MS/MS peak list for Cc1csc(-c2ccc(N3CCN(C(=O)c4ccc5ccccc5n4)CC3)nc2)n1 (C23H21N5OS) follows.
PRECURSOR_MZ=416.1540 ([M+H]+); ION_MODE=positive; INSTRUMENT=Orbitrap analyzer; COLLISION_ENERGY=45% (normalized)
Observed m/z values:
   mass/charge      INTENSITY     Annotation
--------------------------------------------
       128.049             16         C9H6N+
       146.060            100
       155.060             10       C10H7N2+
       174.055             11
       195.092              4      C13H11N2+
       199.086             77     C12H11N2O+
       218.074             44     C11H12N3S+
       225.102              2     C14H13N2O+
       244.090              2     C13H14N3S+
       245.085              3     C12H13N4S+
       259.101              3     C13H15N4S+
       373.111              4    C21H17N4OS+
       398.143              6     C23H20N5S+
       416.155              2    C23H22N5OS+
